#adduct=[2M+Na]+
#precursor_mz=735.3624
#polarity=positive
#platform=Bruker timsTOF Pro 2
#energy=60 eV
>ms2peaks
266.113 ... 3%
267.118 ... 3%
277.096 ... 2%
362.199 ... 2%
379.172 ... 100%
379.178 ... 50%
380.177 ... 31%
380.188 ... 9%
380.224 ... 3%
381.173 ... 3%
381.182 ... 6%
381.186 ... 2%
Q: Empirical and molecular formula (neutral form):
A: C19H24N4O3
Q: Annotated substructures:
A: amide; methoxy; benzene ring; pyrrolidine
Q: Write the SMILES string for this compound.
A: COC1CN(C(=O)c2cccc3c2OCC3(C)C)CC1c1cn(C)nn1
